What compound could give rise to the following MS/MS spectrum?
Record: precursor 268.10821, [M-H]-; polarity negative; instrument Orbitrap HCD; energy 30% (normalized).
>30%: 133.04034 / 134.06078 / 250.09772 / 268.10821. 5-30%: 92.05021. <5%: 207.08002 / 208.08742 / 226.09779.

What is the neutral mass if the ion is [M-H]-? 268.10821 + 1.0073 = 269.1155 Da.
A 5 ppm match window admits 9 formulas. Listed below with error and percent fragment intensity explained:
C8H12FN9O +2.2 ppm, 72%
C15H15N3O2 -3.5 ppm, 100%
C7H17ClFN7O -4.6 ppm, 45%
Fragment-based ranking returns C15H15N3O2; error = -3.5 ppm, RDBE = 10.
Fragment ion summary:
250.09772 C15H12N3O-, loss of water (H2O)
208.08742 C13H10N3-, loss of C2H4O2
134.06078 C8H8NO-, loss of C7H6N2O
133.04034 C7H5N2O-, loss of C8H9NO
92.05021 C6H6N-, loss of C9H8N2O2
Rough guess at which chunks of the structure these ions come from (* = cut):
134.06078 *c1ccc(NC(C)=O)cc1
133.04034 *C(=O)Nc1ccccc1N
92.05021 *c1ccccc1N
Conclusion: Tacedinaline, C15H15N3O2, CC(=O)Nc1ccc(C(=O)Nc2ccccc2N)cc1.
